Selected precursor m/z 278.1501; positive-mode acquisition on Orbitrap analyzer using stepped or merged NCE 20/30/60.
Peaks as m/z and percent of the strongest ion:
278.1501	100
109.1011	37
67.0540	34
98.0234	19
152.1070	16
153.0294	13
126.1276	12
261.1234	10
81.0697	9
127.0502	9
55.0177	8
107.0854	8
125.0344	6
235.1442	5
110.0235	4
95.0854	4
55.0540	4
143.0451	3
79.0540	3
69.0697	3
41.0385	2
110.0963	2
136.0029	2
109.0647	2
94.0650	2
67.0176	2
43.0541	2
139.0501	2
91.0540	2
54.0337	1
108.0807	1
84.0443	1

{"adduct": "[M+H]+", "precursor_ion": "C14H20N3O3+", "formula": "C14H19N3O3", "groups": "amide, pyrrolidine, pyrimidine", "smiles": "CC1(C)CC2CN(C(=O)Cc3cc(=O)[nH]c(=O)[nH]3)CC21"}
